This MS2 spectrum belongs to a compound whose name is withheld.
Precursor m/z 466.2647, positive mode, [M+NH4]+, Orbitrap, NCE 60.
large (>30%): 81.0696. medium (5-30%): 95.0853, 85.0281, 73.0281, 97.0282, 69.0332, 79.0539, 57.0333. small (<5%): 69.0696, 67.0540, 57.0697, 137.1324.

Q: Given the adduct [M+NH4]+, what is the neutral mass? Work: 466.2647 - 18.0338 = 448.2309 Da.
5 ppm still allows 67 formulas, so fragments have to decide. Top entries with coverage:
C21H36O10 +0.1 ppm, 100%
C15H29FN10O5 +0.5 ppm, 100%
C24H39Cl2FO2 -0.5 ppm, 100%
C22H40O5S2 -1.9 ppm, 100%
Candidate C21H36O10 preferred (+0.1 ppm, RDBE 4); candidates such as C22H40O5S2 achieve the same coverage only with more heteroatom kinds.
Formulas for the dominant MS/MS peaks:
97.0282 C5H5O2+, loss of C16H35NO8
95.0853 C7H11+, loss of C14H29NO10
85.0281 C4H5O2+, loss of C17H35NO8
81.0696 C6H9+, loss of C15H31NO10
73.0281 C3H5O2+, loss of C18H35NO8
Putative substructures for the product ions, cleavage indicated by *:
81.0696 *CCC=C(C)C
73.0281 *CC(O)C(*)O
Solution: (R)-Linalyl beta-vicianoside (C21H36O10), SMILES C=CC(C)(CCC=C(C)C)OC1OC(COC2OCC(O)C(O)C2O)C(O)C(O)C1O.
NP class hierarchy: Terpenoids / Monoterpenoids
